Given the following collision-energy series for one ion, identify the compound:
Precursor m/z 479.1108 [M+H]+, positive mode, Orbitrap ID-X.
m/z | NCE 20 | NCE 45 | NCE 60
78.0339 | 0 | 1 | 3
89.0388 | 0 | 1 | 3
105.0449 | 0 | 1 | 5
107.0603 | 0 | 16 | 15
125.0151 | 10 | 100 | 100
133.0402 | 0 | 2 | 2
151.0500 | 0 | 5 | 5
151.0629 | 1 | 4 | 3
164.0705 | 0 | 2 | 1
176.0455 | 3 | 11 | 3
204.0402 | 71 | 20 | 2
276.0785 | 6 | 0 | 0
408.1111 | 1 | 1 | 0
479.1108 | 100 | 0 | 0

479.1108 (C24H20ClN4O5+) rules the low-energy spectrum, and 125.0151 (C7H6Cl+) rules the high-energy one.
FRAGMENTS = 204.0402 C9H6N3O3+; 176.0455 C8H6N3O2+; 125.0151 C7H6Cl+
FORMULA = C24H19ClN4O5
SMILES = O=C(Cn1c(=O)n(Cc2ccc(Cl)cc2)c(=O)c2ncccc21)Nc1ccc2c(c1)OCCO2
